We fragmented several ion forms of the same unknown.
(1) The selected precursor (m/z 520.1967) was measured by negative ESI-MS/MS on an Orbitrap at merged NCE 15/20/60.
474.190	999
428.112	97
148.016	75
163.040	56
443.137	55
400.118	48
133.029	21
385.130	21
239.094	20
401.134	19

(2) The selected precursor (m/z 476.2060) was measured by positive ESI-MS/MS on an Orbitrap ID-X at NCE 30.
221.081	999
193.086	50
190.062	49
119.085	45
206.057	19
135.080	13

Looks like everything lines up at 475.1985 from 520.1967 as [M+HCOO]-, 475.1987 from 476.2060 as [M+H]+ neutral.
Formula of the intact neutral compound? C28H29NO6. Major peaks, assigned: from the [M+H]+ precursor, 221.081 C12H13O4+, 193.086 C11H13O3+, 190.062 C11H10O3+, 119.085 C9H11+. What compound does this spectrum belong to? STAT3-IN-1. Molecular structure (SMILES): C(=Cc1cc(OC)cc(OC)c1)c1ccc(NC(=O)C=Cc2cc(OC)c(OC)c(OC)c2)cc1.
